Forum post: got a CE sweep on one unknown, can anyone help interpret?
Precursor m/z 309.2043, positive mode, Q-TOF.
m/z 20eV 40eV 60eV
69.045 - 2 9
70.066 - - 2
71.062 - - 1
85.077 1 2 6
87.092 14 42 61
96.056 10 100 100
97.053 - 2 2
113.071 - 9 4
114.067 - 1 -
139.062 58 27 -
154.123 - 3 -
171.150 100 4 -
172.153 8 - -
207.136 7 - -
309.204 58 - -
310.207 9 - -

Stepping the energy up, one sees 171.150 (C9H19N2O+) lose its lead to 96.056 (C4H6N3+).
1. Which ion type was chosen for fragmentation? [M+H]+
2. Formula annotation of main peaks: 171.150 C9H19N2O+; 139.062 C5H7N4O+; 96.056 C4H6N3+; 87.092 C4H11N2+
3. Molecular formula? C14H24N6O2
4. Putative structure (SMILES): Cn1cnc(CNC(=O)N2CCN(C(=O)C(C)(C)C)CC2)n1
